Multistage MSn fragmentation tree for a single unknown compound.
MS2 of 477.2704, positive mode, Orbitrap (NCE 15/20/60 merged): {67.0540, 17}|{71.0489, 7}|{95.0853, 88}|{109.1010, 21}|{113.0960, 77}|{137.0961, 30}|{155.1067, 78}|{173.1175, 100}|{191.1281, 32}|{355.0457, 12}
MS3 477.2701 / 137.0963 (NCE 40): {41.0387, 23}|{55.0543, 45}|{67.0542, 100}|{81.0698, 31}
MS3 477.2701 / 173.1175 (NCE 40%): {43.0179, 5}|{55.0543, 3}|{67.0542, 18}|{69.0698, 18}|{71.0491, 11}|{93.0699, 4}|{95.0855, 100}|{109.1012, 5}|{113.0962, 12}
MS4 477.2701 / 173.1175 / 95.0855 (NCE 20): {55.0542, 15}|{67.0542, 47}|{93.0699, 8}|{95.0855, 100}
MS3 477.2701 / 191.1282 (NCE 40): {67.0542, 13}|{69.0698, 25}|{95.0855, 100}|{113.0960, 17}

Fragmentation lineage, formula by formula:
C23H41O10+, minus C14H28O9 gives C9H13O+
C23H41O10+, minus C14H24O7 gives C9H17O3+, minus C2H6O3 gives C7H11+
C23H41O10+, minus C14H22O6 gives C9H19O4+
Question: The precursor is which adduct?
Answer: [M+H-H2O]+
Question: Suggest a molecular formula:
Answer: C23H42O11
Question: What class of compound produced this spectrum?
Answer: Organooxygen compounds / Carbohydrates and carbohydrate conjugates
Question: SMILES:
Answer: CCC(C)C(CC(O)CC(=O)O)OC(=O)CC(O)CC(OC1OC(CO)C(O)C1O)C(C)CC
